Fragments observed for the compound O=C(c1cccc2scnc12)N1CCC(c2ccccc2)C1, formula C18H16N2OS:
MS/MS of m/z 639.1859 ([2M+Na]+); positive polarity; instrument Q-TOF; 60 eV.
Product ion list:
331.087: 100, 212.034: 2, 161.070: 17, 81.053: 2
